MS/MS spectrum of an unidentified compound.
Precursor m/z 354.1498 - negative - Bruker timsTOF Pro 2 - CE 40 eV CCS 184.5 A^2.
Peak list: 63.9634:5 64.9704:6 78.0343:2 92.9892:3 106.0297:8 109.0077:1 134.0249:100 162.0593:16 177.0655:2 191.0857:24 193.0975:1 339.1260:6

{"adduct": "[M-H]-", "formula": "C16H25N3O4S", "groups": "amide, methoxy, sulfonamide, benzene ring", "smiles": "COc1ccc(NC(=O)CN(C)S(=O)(=O)N2CCCCCC2)cc1"}
